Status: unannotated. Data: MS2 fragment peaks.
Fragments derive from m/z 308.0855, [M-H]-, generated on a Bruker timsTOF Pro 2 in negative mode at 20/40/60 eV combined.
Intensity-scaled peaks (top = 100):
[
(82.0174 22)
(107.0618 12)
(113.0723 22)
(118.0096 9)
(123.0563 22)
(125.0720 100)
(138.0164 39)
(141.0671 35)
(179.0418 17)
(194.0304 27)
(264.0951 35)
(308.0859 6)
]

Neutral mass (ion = [M-H]-): 308.0855 + 1.0073 = 309.0928 Da.
Formula: C14H13F2N3O3, +0.9 ppm, RDBE 9 (one of 49 candidates at 10 ppm).
The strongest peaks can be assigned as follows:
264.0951 C13H12F2N3O-, loss of carbon dioxide (CO2)
194.0304 C9H4F2N2O-, loss of C5H8NO2
179.0418 C9H5F2N2-, loss of C5H7NO3
123.0563 C6H7N2O-, loss of C8H5F2NO2
82.0174 C3H2N2O-, loss of C11H10F2NO2
These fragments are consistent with (2R)-1-{[3-(3,4-difluorophenyl)-1,2,4-oxadiazol-5-yl]methyl}pyrrolidine-2-carboxylic acid, C14H13F2N3O3 (O=C(O)C1CCCN1Cc1nc(-c2ccc(F)c(F)c2)no1).
